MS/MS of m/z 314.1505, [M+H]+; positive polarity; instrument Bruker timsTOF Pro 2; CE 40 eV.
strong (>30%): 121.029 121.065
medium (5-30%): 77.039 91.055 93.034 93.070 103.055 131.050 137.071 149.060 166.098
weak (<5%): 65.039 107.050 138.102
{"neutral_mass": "313.1426", "candidate_formulas": "C17H19N3O3 (+1.9 ppm), C13H23F3NO2P (+4.4 ppm), C8H24N7O2PS (-5.6 ppm), C12H25F2N3S2 (-8.2 ppm), C15H18F3N3O (+9.7 ppm); 35 CHNOPSFCl formulas within 10 ppm", "formula": "C17H19N3O3", "fragments": "149.060 C9H9O2+, 131.050 C9H7O+, 121.065 C8H9O+, 121.029 C7H5O2+, 93.070 C7H9+", "smiles": "CCOc1ccccc1C(=O)N1CCc2c(ncn(C)c2=O)C1", "name": "7-(2-ethoxybenzoyl)-3-methyl-3H,4H,5H,6H,7H,8H-pyrido[3,4-d]pyrimidin-4-one"}
